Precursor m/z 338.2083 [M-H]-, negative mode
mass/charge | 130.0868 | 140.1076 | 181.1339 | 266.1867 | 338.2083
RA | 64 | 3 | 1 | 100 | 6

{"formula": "C17H29N3O4", "precursor_ion": "C17H28N3O4-", "fragments": "266.1867 C14H24N3O2-, 130.0868 C6H12NO2-", "smiles": "CC(C)N(CCC(=O)O)C(=O)C1CCCN(C(=O)N2CCCC2)C1", "instrument": "Orbitrap ID-X", "collision_energy": "NCE 30"}
